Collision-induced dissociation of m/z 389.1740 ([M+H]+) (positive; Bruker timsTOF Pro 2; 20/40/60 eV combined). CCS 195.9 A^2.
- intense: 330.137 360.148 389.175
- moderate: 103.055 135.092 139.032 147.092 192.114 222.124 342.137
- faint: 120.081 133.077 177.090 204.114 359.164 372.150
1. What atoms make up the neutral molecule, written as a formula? C20H25ClN4O2
2. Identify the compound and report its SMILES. CC(NC(=O)Cn1cnc2c1CCNC21CCOCC1)c1ccc(Cl)cc1
3. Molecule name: N-[1-(4-chlorophenyl)ethyl]-2-{1,5,6,7-tetrahydrospiro[imidazo[4,5-c]pyridine-4,4'-oxan]-1-yl}acetamide
